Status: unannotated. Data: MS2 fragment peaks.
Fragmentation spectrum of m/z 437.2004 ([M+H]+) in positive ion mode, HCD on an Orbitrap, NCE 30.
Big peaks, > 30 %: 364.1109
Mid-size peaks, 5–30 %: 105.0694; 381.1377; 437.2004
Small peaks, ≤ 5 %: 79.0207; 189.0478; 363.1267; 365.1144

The [M+H]+ assignment implies a neutral mass of 437.2004 - 1.0073 = 436.1931 Da.
How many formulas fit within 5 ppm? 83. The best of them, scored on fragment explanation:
C16H24N10O5 0.0 ppm, 98%
C24H28N4O2S -0.4 ppm, 99%
C14H26F2N10O2S +0.5 ppm, 99%
C16H32N6O4S2 +1.1 ppm, 98%
Fragment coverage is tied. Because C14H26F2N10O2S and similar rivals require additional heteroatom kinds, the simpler C24H28N4O2S is chosen (-0.4 ppm; RDBE 13).
Main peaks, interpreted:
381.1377 C20H21N4O2S+, loss of butene (C4H8)
364.1109 C20H18N3O2S+, loss of C4H11N
363.1267 C20H19N4OS+, loss of C4H10O
105.0694 C8H9+, loss of C16H20N4O2S
Which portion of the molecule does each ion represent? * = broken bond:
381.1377 *NC(=O)CSc1nccn1-c1ccc(C(=O)NCc2ccc(C)cc2)cc1
364.1109 *C(=O)CSc1nccn1-c1ccc(C(=O)NCc2ccc(C)cc2)cc1
105.0694 *Cc1ccc(C)cc1
The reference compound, c1cc(-n2ccnc2SCC(=O)NC(C)(C)C)ccc1C(=O)NCc1ccc(C)cc1, has the formula C24H28N4O2S.
